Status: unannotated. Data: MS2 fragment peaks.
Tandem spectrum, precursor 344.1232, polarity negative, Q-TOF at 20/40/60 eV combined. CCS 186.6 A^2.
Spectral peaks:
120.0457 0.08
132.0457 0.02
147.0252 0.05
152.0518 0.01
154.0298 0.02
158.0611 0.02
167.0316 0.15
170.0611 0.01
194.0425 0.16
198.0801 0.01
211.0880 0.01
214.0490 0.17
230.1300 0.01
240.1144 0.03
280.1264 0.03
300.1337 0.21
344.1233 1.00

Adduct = [M-H]-
Formula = C15H18F3N3O3
Groups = carboxylic acid, amide, secondary amine, tertiary amine, benzene ring, piperazine, trifluoromethyl
Smiles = O=C(O)c1ccc(C(=O)NCC(N2CCNCC2)C(F)(F)F)cc1
Name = 4-{[3,3,3-trifluoro-2-(piperazin-1-yl)propyl]carbamoyl}benzoic acid
